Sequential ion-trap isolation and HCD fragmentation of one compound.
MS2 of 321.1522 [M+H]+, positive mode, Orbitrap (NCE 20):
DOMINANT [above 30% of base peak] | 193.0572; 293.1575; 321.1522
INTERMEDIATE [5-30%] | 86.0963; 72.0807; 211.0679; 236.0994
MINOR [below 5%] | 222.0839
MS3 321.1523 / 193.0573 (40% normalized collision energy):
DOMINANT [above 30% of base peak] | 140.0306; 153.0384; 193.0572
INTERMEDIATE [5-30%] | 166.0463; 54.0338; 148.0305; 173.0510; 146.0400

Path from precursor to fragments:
C16H19F2N4O+, minus C6H12N2O gives C10H7F2N2+
FORMULA: C16H18F2N4O
SMILES: C1(C)CN(Cc2ccn(-c3c(F)cccc3F)n2)CC(=O)N1C
